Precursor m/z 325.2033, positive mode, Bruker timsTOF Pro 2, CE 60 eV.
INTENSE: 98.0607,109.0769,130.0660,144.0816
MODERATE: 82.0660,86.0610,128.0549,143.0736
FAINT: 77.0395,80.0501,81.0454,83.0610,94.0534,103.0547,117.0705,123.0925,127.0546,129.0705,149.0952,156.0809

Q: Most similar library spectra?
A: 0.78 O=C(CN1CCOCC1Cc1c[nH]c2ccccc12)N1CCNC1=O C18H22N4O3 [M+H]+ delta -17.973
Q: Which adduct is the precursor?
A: [M+H]+
Q: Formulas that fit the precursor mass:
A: C19H24N4O (+3.1 ppm), C15H30ClFN2O2 (-6.0 ppm), C14H24F4N4 (+7.1 ppm), C16H28N4OS (-7.3 ppm); 23 CHNOPSFCl formulas within 10 ppm
Q: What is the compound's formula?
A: C19H24N4O
Q: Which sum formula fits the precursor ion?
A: C19H25N4O+
Q: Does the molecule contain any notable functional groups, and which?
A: tertiary amine, benzene ring, indole, morpholine, pyrazole
Q: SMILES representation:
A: O1CCN(CCc2ccnn2C)C(Cc2c[nH]c3ccccc23)C1
